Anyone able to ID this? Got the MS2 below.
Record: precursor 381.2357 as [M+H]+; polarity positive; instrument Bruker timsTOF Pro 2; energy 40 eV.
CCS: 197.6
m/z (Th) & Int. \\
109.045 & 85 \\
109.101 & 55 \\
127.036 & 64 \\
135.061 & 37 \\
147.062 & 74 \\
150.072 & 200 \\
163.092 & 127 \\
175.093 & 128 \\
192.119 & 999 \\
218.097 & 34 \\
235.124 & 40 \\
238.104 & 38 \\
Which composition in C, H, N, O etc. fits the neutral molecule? C21H30F2N2O2. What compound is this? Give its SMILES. CCC1(O)CCC(NC(=O)N2CCC(C(F)c3ccccc3F)CC2)CC1.
